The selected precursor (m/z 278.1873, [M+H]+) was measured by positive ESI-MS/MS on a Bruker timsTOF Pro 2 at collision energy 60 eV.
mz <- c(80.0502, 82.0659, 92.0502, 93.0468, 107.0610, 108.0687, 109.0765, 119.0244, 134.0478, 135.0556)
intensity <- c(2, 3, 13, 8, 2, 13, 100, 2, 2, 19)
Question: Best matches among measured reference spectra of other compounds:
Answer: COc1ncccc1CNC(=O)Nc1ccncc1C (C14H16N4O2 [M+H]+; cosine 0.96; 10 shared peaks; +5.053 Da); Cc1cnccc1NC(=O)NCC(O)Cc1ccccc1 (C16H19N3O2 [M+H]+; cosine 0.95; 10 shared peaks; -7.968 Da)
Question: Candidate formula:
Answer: C15H23N3O2
Question: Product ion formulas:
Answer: 135.0556 C7H7N2O+, 109.0765 C6H9N2+, 92.0502 C6H6N+
Question: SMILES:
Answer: Cc1cc(NC(=O)NC2CC(C)(C)OC2(C)C)ccn1
